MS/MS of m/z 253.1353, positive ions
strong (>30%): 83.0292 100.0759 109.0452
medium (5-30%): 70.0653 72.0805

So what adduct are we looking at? [M+H]+. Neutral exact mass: 252.1274. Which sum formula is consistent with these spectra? C13H17FN2O2. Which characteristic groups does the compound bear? amide; tertiary amine; benzene ring; morpholine; aryl fluoride. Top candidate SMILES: O=C(CN1CCOCC1)NCc1ccc(F)cc1. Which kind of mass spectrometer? Bruker timsTOF Pro 2. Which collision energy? 60 eV. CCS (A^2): 161.4.
